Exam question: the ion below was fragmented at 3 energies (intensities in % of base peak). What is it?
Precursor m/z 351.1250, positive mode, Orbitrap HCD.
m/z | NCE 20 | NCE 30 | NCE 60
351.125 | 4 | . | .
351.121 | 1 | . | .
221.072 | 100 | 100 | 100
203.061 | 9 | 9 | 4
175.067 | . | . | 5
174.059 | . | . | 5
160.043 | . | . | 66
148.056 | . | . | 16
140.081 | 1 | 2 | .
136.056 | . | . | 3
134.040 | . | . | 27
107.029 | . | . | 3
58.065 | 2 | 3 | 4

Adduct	[M+H]+
Fragments	160.043 C9H5FN2+
Formula	C19H15FN4O2
Smiles	Cc1cc(C(=O)Nc2ccc3c(c2)C(=O)NC3)nn1-c1ccc(F)cc1
